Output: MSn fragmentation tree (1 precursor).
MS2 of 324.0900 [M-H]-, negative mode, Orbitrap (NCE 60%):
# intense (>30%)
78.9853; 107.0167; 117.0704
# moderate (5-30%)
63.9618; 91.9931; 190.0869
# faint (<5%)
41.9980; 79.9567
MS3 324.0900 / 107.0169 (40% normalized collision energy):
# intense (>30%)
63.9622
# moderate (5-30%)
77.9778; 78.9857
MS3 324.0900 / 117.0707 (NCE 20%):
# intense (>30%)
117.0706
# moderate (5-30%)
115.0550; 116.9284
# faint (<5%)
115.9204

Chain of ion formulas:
C15H18NO5S-, minus C12H11NO3 gives C3H7O2S-
C15H18NO5S-, minus C6H9NO5S gives C9H9-
So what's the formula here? C15H19NO5S
What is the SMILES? CC(C(=O)N1CC(C(=O)O)C(c2ccccc2)C1)S(C)(=O)=O
